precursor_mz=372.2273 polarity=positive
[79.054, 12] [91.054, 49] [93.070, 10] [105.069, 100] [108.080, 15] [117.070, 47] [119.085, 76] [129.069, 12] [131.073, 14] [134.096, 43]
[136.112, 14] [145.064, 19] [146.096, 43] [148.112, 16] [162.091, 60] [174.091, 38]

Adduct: [M+H]+
Formula: C21H29N3O3
Fragments: 174.091 C11H12NO+; 162.091 C10H12NO+; 148.112 C10H14N+; 146.096 C10H12N+; 145.064 C10H9O+; 134.096 C9H12N+; 105.069 C8H9+; 91.054 C7H7+
Diagnostic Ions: 91.054 = benzyl/tropylium
Rdbe: 9
Smiles: CC(=O)NCC12CC(C(=O)NCCc3ccccc3)(C1)C1(CCNCC1)O2
Instrument: Orbitrap ID-X
Collision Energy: 60% (normalized)
